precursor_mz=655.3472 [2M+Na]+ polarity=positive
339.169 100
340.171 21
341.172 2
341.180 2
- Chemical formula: C18H24N2O3
- Ion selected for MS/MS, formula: C36H48N4NaO6+
- Assigned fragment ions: 339.169 C18H24N2NaO3+
- Which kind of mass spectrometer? Bruker timsTOF Pro 2
- Energy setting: 60 eV
- Collision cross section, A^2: 253.0
